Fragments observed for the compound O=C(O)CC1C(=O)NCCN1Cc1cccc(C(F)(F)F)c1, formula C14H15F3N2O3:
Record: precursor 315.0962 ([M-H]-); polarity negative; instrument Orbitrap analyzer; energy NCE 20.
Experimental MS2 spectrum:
111.0557	100%
155.0454	13%
159.0419	18%
271.1053	3%
297.0846	4%
315.0953	22%
